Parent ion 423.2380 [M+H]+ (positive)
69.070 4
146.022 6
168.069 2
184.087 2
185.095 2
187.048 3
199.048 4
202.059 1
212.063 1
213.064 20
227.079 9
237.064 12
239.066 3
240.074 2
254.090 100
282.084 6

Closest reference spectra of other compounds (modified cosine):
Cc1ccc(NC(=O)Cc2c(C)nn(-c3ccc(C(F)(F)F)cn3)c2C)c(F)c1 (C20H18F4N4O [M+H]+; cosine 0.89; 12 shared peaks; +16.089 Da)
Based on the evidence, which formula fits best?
C22H29F3N4O
Precursor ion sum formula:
C22H30F3N4O+
For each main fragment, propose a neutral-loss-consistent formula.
282.084 C13H11F3N3O+, 254.090 C12H11F3N3+, 237.064 C12H8F3N2+, 146.022 C6H3F3N+, 69.070 C5H9+
Proposed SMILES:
C1CCCC(N(C)C(=O)Cc2c(C)nn(-c3ccc(C(F)(F)F)cn3)c2C)CCC1
Instrument:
Bruker timsTOF Pro 2
Collision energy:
60 eV
Collision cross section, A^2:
210.9
